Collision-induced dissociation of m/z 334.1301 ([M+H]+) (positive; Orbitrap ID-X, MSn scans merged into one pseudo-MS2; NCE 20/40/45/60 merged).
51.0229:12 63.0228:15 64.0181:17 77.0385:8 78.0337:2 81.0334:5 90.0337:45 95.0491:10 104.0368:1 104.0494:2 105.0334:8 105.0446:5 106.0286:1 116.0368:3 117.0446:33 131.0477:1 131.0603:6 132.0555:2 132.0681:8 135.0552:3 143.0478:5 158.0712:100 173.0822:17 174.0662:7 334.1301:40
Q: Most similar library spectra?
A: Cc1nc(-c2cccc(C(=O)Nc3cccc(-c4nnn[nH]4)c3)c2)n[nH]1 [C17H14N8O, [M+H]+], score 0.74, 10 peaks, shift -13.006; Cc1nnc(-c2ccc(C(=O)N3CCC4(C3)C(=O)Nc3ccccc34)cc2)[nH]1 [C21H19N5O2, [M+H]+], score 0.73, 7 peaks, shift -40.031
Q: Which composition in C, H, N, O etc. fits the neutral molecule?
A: C18H15N5O2
Q: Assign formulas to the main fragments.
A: 173.0822 C9H9N4+, 158.0712 C9H8N3+, 132.0681 C8H8N2+, 117.0446 C7H5N2+, 90.0337 C6H4N+
Q: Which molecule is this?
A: N-{[3-(1-METHYL-1H-1,3-BENZODIAZOL-5-YL)-1,2,4-OXADIAZOL-5-YL]METHYL}BENZAMIDE
Q: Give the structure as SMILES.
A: Cn1cnc2cc(-c3noc(CNC(=O)c4ccccc4)n3)ccc21
